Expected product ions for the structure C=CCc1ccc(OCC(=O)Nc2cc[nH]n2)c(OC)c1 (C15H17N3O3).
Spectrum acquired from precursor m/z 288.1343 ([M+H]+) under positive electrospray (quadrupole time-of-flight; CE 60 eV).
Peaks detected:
69.045, 17 (C3H5N2+)
77.039, 28 (C6H5+)
78.046, 25 (C6H6+)
79.055, 8 (C6H7+)
83.048, 100
91.054, 57 (C7H7+)
96.056, 35 (C4H6N3+)
103.055, 52 (C8H7+)
104.062, 64 (C8H8+)
115.055, 48 (C9H7+)
117.070, 8 (C9H9+)
119.050, 6 (C8H7O+)
131.050, 45 (C9H7O+)
133.065, 8 (C9H9O+)
135.044, 14 (C8H7O2+)
161.060, 23 (C10H9O2+)
